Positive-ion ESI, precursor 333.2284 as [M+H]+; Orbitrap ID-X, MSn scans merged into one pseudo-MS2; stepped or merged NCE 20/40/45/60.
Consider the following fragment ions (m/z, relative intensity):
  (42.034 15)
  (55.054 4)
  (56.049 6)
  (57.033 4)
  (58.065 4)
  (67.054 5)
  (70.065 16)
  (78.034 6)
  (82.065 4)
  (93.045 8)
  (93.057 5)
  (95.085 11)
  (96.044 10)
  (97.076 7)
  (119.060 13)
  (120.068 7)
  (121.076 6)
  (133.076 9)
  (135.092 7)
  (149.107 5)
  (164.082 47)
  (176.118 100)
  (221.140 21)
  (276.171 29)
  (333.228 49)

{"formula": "C18H28N4O2", "groups": "amide, tertiary amine, pyridine, piperazine", "smiles": "CN1CCN(c2cccc(C(=O)NCC3(C)CCCCO3)n2)CC1"}
